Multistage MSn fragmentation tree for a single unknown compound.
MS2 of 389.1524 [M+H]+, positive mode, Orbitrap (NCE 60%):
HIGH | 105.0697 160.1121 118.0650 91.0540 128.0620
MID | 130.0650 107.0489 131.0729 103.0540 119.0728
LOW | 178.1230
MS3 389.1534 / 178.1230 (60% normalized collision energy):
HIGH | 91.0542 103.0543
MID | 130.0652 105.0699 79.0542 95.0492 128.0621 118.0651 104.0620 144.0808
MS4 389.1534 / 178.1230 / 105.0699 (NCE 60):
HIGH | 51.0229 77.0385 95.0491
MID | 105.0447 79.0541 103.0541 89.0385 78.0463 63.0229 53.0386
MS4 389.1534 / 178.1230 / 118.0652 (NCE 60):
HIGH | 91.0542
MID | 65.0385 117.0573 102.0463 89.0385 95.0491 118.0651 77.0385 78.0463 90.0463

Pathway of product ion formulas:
C20H25N2O4S+, minus C9H9NO3S gives C11H16NO+, minus C3H7NO gives C8H9+
C20H25N2O4S+, minus C9H9NO3S gives C11H16NO+, minus C3H8O gives C8H8N+
Give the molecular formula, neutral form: C20H24N2O4S. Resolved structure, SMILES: CC1CN(C(=O)NCc2ccc(S(C)(=O)=O)cc2)CC(c2ccccc2)O1.
